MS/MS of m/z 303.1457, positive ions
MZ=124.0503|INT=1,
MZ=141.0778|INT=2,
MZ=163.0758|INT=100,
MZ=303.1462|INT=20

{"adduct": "[M+H]+", "formula": "C15H18N4O3", "fragments": "163.0758 C10H11O2+", "rdbe": "9", "name": "N-[1-(2,3-dihydro-1,4-benzodioxin-6-yl)ethyl]-3-(1H-1,2,4-triazol-1-yl)propanamide", "smiles": "c1cc(C(C)NC(=O)CCn2cncn2)cc2c1OCCO2", "instrument": "Bruker timsTOF Pro 2", "collision_energy": "20 eV", "ccs": "164.2"}
